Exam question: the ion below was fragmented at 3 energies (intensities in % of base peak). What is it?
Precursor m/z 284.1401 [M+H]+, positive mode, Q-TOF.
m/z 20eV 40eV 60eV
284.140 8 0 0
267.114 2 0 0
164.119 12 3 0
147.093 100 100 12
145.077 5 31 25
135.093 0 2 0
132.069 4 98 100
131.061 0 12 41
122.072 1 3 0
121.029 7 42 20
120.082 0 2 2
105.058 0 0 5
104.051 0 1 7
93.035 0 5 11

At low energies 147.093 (C9H11N2+) dominates the spectrum; 132.069 (C8H8N2+) does so at high energies.
Q: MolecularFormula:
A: C16H17N3O2
Q: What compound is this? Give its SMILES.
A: Cc1ccnc(C(NC(=O)c2ccccc2O)C2CC2)n1
